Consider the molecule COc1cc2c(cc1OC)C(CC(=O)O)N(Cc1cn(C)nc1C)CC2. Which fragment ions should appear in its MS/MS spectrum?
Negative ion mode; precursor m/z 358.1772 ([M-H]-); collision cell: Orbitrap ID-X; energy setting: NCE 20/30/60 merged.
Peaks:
**Large (30-100%)** 147.0447 162.0687 358.1770
**Medium (5-30%)** 164.0480 177.0920
**Small (0-5%)** 146.0368
